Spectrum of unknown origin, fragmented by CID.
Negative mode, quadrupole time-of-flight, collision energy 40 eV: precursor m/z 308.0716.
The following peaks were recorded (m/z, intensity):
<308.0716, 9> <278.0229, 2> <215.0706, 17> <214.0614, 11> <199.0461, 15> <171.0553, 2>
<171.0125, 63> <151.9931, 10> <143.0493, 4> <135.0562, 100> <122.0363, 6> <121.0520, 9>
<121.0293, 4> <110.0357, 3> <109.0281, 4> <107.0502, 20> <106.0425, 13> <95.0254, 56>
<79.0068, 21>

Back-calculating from [M-H]-, 308.0716 + 1.0073 yields a neutral mass of 309.0789 Da.
Mass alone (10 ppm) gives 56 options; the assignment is C13H15N3O4S, error +1.8 ppm, RDBE 8.
Major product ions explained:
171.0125 C7H7O3S-, loss of C6H7N3O
110.0357 C4H4N3O-, loss of C9H10O3S
107.0502 C7H7O-, loss of C6H7N3O3S
95.0254 C4H3N2O-, loss of C9H11NO3S
79.0068 C4HNO-, loss of C9H13N2O3S
Fragmentation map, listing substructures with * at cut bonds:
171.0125 *Oc1ccc(S(*)(=O)=O)c(C)c1
110.0357 *Nc1ccc(O)nn1
107.0502 *Oc1ccc(*)c(C)c1
95.0254 *c1ccc(O)nn1
Our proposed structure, CCOc1ccc(S(=O)(=O)Nc2ccc(O)nn2)c(C)c1, matches the formula C13H15N3O4S.
